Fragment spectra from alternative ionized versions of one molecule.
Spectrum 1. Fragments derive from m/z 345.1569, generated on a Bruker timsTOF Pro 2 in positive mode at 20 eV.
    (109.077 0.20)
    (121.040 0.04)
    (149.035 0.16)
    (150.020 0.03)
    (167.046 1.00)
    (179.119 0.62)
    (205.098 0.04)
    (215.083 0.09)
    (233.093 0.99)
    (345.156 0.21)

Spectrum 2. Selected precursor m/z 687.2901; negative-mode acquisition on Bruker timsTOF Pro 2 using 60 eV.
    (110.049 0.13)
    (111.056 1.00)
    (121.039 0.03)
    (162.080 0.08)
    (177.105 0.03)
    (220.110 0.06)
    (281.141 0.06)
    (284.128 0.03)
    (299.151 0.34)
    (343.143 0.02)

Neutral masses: 344.1496 from 345.1569 as [M+H]+; 344.1487 from 687.2901 as [2M-H]-.
formula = C17H20N4O4
fragments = from the [M+H]+ precursor, 233.093 C12H13N2O3+; 179.119 C10H15N2O+; 167.046 C7H7N2O3+; 149.035 C7H5N2O2+; 109.077 C6H9N2+
smiles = CC(C)c1nc(C2(NC(=O)c3cccc(C(=O)O)n3)CCCC2)no1
